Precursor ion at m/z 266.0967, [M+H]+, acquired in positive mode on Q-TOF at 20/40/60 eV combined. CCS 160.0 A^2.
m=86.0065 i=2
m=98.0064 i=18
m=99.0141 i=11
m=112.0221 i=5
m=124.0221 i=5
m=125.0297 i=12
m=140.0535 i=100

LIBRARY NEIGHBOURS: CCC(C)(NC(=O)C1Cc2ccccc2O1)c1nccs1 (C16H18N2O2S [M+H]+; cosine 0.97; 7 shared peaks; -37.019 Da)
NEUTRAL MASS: 265.0885
FORMULA: C12H15N3O2S
PRECURSOR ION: C12H16N3O2S+
GROUPS: amide; thiazole
SMILES: CCC(C)(NC(=O)c1cc(C)no1)c1nccs1
NAME: 3-methyl-N-[2-(1,3-thiazol-2-yl)butan-2-yl]-1,2-oxazole-5-carboxamide
